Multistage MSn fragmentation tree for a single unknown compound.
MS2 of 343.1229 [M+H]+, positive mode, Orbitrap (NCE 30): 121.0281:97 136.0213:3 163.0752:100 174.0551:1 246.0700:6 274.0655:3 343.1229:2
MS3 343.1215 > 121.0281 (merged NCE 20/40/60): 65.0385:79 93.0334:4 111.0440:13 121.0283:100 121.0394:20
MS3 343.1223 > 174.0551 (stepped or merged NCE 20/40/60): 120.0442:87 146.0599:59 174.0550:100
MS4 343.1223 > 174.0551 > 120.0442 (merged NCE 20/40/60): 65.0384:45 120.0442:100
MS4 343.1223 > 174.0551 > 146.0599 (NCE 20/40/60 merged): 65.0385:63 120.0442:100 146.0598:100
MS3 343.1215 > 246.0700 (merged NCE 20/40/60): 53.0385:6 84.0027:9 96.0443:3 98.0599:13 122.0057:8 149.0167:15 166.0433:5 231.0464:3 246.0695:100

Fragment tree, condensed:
C17H19N4O2S+ -(C10H14N4S)-> C7H5O2+
C17H19N4O2S+ -(C7H11N3S)-> C10H8NO2+ -(C3H2O)-> C7H6NO+
C17H19N4O2S+ -(C7H11N3S)-> C10H8NO2+ -(CO)-> C9H8NO+
- Which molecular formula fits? C17H18N4O2S
- Structure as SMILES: CC(C)Oc1ccc(C(=O)NCc2cn(-c3ccsc3)nn2)cc1
